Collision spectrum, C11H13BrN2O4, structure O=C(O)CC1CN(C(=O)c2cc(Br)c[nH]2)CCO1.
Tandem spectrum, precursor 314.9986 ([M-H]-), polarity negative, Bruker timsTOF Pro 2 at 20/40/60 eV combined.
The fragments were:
78.919 42 Br-
143.945 96 C4H3BrN-
187.935 70
226.983 21 C8H8BrN2O-
252.998 27 C10H10BrN2O-
254.978 29 C9H8BrN2O2-
271.009 100 C10H12BrN2O2-
314.999 97 C11H12BrN2O4-
